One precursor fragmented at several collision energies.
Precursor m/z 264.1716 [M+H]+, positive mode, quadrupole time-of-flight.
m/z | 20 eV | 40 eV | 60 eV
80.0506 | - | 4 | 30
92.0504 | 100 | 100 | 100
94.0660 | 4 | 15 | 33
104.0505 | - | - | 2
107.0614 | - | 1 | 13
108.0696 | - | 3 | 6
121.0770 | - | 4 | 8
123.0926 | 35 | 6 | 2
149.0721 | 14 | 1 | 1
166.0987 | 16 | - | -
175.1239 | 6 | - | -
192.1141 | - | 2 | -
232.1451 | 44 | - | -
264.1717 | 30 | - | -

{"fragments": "232.1451 C13H18N3O+; 166.0987 C8H12N3O+; 149.0721 C8H9N2O+; 123.0926 C7H11N2+; 107.0614 C6H7N2+; 94.0660 C6H8N+; 92.0504 C6H6N+; 80.0506 C5H6N+", "formula": "C14H21N3O2", "smiles": "COCC1CCC1NC(=O)N(C)Cc1cccnc1", "name": "3-[(1R,2S)-2-(methoxymethyl)cyclobutyl]-1-methyl-1-[(pyridin-3-yl)methyl]urea"}
